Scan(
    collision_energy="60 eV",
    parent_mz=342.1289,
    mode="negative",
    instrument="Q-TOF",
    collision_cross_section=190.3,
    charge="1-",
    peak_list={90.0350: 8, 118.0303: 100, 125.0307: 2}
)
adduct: [M-H]-
neutral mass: 343.1354
precursor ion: C18H20N3O2S-
fragments: 118.0303 C7H4NO-, 90.0350 C6H4N-
formula: C18H21N3O2S
rdbe: 10
groups: amide, nitrile, benzene ring, thiazole
smiles: CC(NC(=O)COc1ccc(C#N)cc1)c1nc(C(C)(C)C)cs1
